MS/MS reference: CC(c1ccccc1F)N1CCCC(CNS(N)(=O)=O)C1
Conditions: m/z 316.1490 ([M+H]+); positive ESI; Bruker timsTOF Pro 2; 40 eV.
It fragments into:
123.061 100
103.055 48
115.124 24
98.098 15
177.070 10
77.040 6
113.108 4
96.082 3
CCS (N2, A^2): 168.8
